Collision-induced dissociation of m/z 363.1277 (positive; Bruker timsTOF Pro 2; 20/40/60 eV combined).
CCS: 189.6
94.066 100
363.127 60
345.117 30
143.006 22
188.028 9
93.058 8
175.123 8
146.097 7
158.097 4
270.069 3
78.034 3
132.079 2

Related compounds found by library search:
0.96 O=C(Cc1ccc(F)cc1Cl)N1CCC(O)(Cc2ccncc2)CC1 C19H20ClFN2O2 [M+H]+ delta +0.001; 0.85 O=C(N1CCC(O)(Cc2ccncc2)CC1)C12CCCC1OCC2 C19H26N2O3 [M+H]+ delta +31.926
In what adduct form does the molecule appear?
[M+H]+
Formulas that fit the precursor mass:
C19H20ClFN2O2 (+1.9 ppm), C13H22ClF3N2O4 (-4.4 ppm), C17H19ClF4N2 (+8.7 ppm), C15H16ClFN8 (+9.3 ppm); 106 CHNOPSFCl formulas within 10 ppm
So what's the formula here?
C19H20ClFN2O2
Output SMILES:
O=C(Cc1c(F)cccc1Cl)N1CCC(O)(Cc2ccncc2)CC1
